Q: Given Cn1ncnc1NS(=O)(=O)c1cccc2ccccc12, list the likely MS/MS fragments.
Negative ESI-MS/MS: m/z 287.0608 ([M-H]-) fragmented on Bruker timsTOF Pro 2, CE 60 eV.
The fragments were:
'95.037' '100' (C3H3N4-); '167.062' '54'; '143.051' '29'; '97.052' '21' (C3H5N4-); '96.045' '20'; '66.011' '20' (C2N3-); '127.055' '16' (C10H7-); '67.031' '7' (C3H3N2-); '207.066' '5'; '115.055' '4'; '68.026' '3' (C2H2N3-); '142.066' '2'
CCS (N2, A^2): 162.4
